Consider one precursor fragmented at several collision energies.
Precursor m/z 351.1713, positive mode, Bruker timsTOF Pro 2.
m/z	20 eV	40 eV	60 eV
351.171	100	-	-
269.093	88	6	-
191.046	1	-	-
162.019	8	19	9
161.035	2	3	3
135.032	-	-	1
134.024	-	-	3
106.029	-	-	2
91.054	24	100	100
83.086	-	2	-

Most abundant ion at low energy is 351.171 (C21H23N2O3+); at high energy it is 91.054 (C7H7+).
ADDUCT: [M+H]+
FORMULA: C21H22N2O3
SMILES: O=C(c1ccc2oc(=O)[nH]c2c1)N(Cc1ccccc1)C1CCCCC1
